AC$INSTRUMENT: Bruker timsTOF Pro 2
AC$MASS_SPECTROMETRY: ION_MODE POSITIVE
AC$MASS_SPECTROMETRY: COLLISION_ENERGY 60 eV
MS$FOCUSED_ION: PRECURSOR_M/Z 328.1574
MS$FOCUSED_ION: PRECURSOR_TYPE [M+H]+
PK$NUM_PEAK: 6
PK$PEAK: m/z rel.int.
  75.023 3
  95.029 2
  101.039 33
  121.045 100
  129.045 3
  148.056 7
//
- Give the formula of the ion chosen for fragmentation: C17H19FN5O+
- State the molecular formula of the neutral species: C17H18FN5O
- Compute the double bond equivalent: 11
- Give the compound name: 1-[(1-{[2-(4-fluorophenyl)-1,3-oxazol-4-yl]methyl}pyrrolidin-2-yl)methyl]-1H-1,2,4-triazole
- In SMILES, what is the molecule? Fc1ccc(-c2nc(CN3CCCC3Cn3cncn3)co2)cc1
